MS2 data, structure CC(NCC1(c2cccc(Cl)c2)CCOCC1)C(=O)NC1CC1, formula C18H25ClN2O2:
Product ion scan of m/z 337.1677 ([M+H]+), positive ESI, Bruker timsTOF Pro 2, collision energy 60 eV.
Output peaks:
89.038,0.08 [C7H5+] 115.055,0.10 [C9H7+] 116.062,0.08 [C9H8+]
125.016,1.00 [C7H6Cl+] 127.054,0.11 [C10H7+] 128.062,0.26 [C10H8+]
129.070,0.23 [C10H9+] 130.078,0.13 [C10H10+] 141.071,0.12 [C11H9+]
142.077,0.06 [C11H10+] 144.094,0.06 [C11H12+]
